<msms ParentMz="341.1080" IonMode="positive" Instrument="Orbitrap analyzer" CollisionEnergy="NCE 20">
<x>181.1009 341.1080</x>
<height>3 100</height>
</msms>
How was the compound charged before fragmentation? [M+Na]+
Give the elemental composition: C14H17F3N2O3
Formula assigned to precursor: C14H17F3N2NaO3+
Write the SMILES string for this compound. COCC(=O)N1CCC(COc2cccc(C(F)(F)F)n2)C1
